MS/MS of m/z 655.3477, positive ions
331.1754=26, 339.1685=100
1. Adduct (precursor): [2M+Na]+
2. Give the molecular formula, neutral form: C18H24N2O3
3. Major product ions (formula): 339.1685 C18H24N2NaO3+
4. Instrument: Bruker timsTOF Pro 2
5. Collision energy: 20 eV
6. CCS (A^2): 258.3
